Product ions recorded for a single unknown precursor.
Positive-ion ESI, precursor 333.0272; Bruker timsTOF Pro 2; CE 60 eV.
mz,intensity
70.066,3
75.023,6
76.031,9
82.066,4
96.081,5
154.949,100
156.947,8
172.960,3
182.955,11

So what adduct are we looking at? [M+H]+. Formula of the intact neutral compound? C12H17BrN2O2S. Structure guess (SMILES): C1(CNC)CCCN1S(=O)(=O)c1cccc(Br)c1.
